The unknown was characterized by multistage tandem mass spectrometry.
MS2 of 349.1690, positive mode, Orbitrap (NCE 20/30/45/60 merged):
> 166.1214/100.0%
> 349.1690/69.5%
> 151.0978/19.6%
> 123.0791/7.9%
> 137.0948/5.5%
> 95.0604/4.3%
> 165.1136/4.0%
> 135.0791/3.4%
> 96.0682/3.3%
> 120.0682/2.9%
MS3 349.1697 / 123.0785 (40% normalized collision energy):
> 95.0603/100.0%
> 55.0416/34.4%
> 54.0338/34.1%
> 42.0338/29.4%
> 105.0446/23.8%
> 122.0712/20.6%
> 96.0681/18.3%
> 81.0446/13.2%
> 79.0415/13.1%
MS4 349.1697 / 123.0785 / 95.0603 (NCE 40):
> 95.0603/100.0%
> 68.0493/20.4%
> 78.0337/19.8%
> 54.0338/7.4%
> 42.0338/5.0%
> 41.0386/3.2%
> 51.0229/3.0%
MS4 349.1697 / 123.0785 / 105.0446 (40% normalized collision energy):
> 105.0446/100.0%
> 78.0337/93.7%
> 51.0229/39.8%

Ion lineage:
C17H25N4O2S+, minus C11H16NO2S gives C6H9N3+, minus CH2N gives C5H7N2+
C17H25N4O2S+, minus C11H16NO2S gives C6H9N3+, minus H4N gives C6H5N2+
Identify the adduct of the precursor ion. [M+H]+. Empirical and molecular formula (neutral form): C17H24N4O2S. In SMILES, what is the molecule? Cc1cc(C)c(S(=O)(=O)Nc2c(C)nc(N(C)C)nc2C)cc1C.
